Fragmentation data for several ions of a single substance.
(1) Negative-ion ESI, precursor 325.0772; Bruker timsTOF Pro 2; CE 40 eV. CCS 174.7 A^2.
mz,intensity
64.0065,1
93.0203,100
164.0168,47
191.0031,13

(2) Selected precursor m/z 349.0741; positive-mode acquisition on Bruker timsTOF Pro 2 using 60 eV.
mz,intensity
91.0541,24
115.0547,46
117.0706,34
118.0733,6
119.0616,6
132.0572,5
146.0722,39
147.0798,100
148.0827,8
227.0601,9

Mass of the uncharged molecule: 326.0845 from 325.0772 as [M-H]-; 326.0849 from 349.0741 as [M+Na]+.
1. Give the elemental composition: C16H14N4O2S
2. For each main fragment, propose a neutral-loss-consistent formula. from the [M+Na]+ precursor, 147.0798 C10H11O+, 117.0706 C9H9+, 115.0547 C9H7+, 91.0541 C7H7+
3. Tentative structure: O=C(Cc1csc(-c2nnc[nH]2)n1)OCC=Cc1ccccc1
